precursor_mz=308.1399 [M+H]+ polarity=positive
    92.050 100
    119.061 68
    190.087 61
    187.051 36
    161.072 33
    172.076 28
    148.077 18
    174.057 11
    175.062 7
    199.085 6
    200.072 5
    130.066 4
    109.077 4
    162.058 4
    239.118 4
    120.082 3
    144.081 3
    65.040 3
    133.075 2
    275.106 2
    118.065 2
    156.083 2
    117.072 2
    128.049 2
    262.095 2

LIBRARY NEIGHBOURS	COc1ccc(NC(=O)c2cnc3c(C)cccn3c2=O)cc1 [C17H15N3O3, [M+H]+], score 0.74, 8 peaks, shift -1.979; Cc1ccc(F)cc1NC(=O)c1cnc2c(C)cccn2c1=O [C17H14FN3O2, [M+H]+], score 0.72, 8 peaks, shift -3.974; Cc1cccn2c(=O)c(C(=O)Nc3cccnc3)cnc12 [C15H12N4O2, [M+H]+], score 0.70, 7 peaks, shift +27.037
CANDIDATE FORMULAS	C18H17N3O2 (+1.8 ppm), C8H18FN9OS (-4.2 ppm), C11H14FN9O (+6.8 ppm); 31 CHNOPSFCl formulas within 10 ppm
FORMULA	C18H17N3O2
SMILES	CCc1ccccc1NC(=O)c1cnc2ccc(C)cn2c1=O
INSTRUMENT	Bruker timsTOF Pro 2
COLLISION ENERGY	40 eV
CCS	180.6
